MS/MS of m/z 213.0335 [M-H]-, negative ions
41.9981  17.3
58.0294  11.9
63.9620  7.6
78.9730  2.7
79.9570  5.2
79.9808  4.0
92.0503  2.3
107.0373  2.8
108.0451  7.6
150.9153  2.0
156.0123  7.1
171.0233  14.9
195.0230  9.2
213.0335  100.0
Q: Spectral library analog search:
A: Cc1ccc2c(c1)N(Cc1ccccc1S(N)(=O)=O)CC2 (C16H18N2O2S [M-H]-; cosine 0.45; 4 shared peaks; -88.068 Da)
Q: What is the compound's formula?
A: C8H10N2O3S
Q: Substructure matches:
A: amide; aniline nitrogen; sulfonamide; benzene ring
Q: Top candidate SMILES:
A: c1(S(=O)(=O)NC(C)=O)ccc(N)cc1
Q: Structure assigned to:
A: sulfacetamide
Q: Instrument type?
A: Orbitrap ID-X
Q: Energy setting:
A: merged NCE 20/45/60
